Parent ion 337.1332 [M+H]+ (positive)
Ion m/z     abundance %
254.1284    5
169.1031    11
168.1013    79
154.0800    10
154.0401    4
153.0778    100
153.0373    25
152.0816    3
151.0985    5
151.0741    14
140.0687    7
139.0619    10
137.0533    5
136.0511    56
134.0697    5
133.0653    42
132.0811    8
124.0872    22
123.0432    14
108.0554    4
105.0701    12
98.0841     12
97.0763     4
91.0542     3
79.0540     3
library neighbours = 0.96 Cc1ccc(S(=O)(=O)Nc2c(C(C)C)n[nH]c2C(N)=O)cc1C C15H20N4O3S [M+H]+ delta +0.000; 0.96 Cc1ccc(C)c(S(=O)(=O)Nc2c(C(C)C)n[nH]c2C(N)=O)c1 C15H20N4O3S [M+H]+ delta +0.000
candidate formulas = C15H20N4O3S (+0.9 ppm), C17H21ClN2O3 (+5.5 ppm), C18H22FO3P (-9.3 ppm), C10H18F2N8OS (-9.9 ppm); 64 CHNOPSFCl formulas within 10 ppm
formula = C15H20N4O3S
precursor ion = C15H21N4O3S+
fragments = 153.0778 C6H9N4O+, 153.0373 C8H9OS+, 136.0511 C6H6N3O+, 124.0872 C6H10N3+, 105.0701 C8H9+
smiles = CCc1cccc(S(=O)(=O)Nc2c(C(C)C)n[nH]c2C(N)=O)c1
instrument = Bruker timsTOF Pro 2
collision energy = 40 eV
ccs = 173.5
